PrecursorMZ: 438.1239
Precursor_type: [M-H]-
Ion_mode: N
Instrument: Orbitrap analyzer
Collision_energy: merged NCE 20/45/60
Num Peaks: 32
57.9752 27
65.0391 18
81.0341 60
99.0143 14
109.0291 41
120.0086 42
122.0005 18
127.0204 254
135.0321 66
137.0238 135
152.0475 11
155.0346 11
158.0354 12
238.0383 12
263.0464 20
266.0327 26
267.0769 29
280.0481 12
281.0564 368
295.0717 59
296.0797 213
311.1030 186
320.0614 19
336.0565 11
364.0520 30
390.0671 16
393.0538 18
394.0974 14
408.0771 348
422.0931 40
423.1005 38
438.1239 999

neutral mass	439.1314
precursor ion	C21H20N5O4S-
fragments	423.1005 C20H17N5O4S-, 422.0931 C20H16N5O4S-, 408.0771 C19H14N5O4S-, 364.0520 C17H10N5O3S-
neutral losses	CH3 (a methyl radical) to 423.1005
formula	C21H21N5O4S
rdbe	14
groups	amide; methoxy; benzene ring
smiles	n1nc2sc(-c3ccc(NC(=O)c4cc(OC)c(OC)c(OC)c4)cc3)nn2c1CC
name	N-[4-(3-ethyl[1,2,4]triazolo[3,4-b][1,3,4]thiadiazol-6-yl)phenyl]-3,4,5-trimethoxybenzamide
